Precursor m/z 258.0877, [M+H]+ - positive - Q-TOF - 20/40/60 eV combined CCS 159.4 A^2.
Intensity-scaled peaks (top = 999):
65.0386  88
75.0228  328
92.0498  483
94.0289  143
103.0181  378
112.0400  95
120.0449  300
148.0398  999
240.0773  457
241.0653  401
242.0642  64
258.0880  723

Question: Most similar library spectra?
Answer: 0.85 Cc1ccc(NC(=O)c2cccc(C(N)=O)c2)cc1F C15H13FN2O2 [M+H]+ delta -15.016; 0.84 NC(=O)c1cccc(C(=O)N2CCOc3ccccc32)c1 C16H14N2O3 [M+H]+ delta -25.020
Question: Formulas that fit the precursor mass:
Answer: C13H11N3O3 (+1.5 ppm), C11H13F2N3S (+2.3 ppm), C8H20ClN3S2 (+6.6 ppm), C11H8FN7 (-8.2 ppm); 21 CHNOPSFCl formulas within 10 ppm
Question: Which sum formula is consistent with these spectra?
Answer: C13H11N3O3
Question: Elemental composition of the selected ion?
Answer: C13H12N3O3+
Question: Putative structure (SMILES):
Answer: c1c(C(N)=O)cccc1C(=O)Nc1ncccc1O
